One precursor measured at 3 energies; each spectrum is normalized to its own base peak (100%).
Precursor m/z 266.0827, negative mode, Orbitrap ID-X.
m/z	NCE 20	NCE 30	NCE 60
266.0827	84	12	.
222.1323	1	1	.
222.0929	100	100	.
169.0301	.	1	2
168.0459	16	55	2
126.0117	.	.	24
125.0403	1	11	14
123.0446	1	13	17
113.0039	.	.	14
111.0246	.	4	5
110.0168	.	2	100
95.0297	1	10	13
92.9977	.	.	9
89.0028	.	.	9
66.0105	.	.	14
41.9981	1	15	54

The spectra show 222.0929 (C12H13FNO2-) as the strongest signal at low energy, with 110.0168 (C6H3FO-) taking its place at high energy.
Adduct: [M-H]-
Formula: C13H14FNO4
Smiles: COc1cc(C(=O)N2CCC(C(=O)O)C2)ccc1F
